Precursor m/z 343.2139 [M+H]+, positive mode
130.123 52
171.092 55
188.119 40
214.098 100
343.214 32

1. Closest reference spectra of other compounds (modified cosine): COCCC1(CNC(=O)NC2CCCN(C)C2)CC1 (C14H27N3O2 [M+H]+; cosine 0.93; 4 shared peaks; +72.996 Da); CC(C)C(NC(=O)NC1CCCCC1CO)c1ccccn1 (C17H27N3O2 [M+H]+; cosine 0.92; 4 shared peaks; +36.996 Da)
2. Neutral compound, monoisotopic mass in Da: 342.2056
3. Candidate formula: C19H26N4O2
4. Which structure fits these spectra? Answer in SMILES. Cc1ccn(-c2ccccc2CNC(=O)NCCC2CCCCO2)n1
5. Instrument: Bruker timsTOF Pro 2
6. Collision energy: 20 eV
7. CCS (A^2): 183.1
